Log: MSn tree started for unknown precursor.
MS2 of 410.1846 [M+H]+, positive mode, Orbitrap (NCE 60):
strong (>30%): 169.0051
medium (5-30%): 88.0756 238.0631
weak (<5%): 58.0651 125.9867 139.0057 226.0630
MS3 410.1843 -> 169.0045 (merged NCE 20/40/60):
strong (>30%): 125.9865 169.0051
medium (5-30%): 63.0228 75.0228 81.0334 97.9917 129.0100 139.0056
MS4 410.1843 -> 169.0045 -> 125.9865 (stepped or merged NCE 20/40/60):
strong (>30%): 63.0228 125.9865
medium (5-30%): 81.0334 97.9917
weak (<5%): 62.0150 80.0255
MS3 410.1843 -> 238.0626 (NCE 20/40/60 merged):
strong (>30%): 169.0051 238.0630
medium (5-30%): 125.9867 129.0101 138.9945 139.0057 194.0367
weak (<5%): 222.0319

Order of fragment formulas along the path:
C20H29ClN3O4+ -(C12H23N3O2)-> C8H6ClO2+ -(C2H3O)-> C6H3ClO+
C20H29ClN3O4+ -(C8H16N2O2)-> C12H13ClNO2+
- What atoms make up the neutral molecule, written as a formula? C20H28ClN3O4
- Name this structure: 3-[4-(5-CHLORO-2-METHOXYBENZOYL)-1,4-DIAZEPAN-1-YL]-1-(2-METHOXYETHYL)PYRROLIDIN-2-ONE
- Structure, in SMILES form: COCCN1CCC(N2CCCN(C(=O)c3cc(Cl)ccc3OC)CC2)C1=O
